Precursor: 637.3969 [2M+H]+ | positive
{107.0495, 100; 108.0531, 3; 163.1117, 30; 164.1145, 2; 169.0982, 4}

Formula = C18H26N2O3
Smiles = CC(C)COc1ccc(CNC(=O)NC2CC3CCC2O3)cc1
Instrument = Bruker timsTOF Pro 2
Collision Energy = 60 eV
Ccs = 269.6
